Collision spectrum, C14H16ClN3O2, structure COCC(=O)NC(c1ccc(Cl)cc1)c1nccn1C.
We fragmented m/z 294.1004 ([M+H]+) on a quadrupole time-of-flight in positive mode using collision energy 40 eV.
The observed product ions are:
strong (>30%): 170.085 [C11H10N2+]
medium (5-30%): 155.061 [C10H7N2+] 205.053 [C11H10ClN2+]
weak (<5%): 164.027 [C9H7ClN+]
Ion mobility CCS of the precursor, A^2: 167.3
